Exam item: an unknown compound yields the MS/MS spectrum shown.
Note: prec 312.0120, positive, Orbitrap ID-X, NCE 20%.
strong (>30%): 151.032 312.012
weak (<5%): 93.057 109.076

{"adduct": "[M+H]+", "formula": "C13H11Cl2N3S", "smiles": "S=C(NCc1ccncc1)Nc1ccc(Cl)cc1Cl"}
